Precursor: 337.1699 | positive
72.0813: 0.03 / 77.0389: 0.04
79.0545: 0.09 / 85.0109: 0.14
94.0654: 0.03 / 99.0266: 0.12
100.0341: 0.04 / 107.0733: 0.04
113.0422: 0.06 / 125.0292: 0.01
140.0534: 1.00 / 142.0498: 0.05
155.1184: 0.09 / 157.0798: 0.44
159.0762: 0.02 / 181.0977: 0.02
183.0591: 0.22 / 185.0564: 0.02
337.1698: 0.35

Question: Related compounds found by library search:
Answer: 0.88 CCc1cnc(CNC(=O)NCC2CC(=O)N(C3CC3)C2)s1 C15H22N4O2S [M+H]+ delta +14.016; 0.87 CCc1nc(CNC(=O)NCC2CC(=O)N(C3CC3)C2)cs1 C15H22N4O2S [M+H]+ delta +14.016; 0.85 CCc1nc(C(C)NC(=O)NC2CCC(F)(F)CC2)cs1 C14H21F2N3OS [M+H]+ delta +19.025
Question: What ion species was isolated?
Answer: [M+H]+
Question: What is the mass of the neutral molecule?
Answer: 336.1620
Question: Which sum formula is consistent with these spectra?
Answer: C16H24N4O2S
Question: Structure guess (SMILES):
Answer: CC(C)c1csc(CNC(=O)NCC2CC(=O)N(C3CC3)C2)n1
Question: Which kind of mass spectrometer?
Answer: Bruker timsTOF Pro 2
Question: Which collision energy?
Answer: stepped 20/40/60 eV
Question: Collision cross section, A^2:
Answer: 174.9
